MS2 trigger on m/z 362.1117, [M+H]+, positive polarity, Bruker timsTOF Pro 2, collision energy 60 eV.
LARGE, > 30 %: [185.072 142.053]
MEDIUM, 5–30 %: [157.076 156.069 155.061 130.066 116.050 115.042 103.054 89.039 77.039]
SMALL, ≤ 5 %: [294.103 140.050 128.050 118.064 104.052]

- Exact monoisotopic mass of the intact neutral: 361.1038
- Formula: C18H14F3N3O2
- Identify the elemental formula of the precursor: C18H15F3N3O2+
- Determine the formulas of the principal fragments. 156.069 C10H8N2+; 142.053 C9H6N2+; 77.039 C6H5+
- Loss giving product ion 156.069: C8H7F3NO2
- Compound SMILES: Cc1cc(C(=O)Nc2ccc(OC(F)F)c(F)c2)nn1-c1ccccc1
